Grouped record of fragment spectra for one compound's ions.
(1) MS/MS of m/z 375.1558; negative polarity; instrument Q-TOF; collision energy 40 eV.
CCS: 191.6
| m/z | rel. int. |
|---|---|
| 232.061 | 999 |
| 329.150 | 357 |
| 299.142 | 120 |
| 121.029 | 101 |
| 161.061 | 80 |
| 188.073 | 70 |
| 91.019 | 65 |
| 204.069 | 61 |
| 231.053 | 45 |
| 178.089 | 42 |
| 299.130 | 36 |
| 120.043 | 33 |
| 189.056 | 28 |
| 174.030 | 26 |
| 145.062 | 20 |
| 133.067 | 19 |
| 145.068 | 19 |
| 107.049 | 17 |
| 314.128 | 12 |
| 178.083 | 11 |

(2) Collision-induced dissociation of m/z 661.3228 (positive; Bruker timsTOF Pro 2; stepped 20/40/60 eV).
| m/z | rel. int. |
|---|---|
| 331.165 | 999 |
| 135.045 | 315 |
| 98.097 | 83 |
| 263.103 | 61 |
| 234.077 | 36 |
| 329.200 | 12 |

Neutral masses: 330.1576 from 375.1558 as [M+HCOO]-, 330.1578 from 661.3228 as [2M+H]+.
Question: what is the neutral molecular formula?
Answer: C18H22N2O4
Question: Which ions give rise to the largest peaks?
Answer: from the [M+HCOO]- precursor, 329.150 C18H21N2O4-; 299.142 C17H19N2O3-; 232.061 C12H10NO4-; 161.061 C10H9O2-; 121.029 C7H5O2-
Question: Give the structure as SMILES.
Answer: O=C(NCc1cccc2c1OCO2)C1CC(=O)N(C2CCCC2)C1
Question: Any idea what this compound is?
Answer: N-[(1,3-dioxaindan-4-yl)methyl]-1-cyclopentyl-5-oxopyrrolidine-3-carboxamide
